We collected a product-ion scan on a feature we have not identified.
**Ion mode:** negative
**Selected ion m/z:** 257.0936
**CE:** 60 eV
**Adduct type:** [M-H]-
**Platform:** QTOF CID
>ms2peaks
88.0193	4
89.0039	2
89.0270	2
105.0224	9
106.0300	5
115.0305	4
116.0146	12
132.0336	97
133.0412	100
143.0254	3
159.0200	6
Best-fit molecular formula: C14H14N2O3. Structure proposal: C1C2CCC(O2)C1C(=O)Nc1cc(C#N)ccc1O. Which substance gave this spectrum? N-(5-cyano-2-hydroxyphenyl)-7-oxabicyclo[2.2.1]heptane-2-carboxamide.
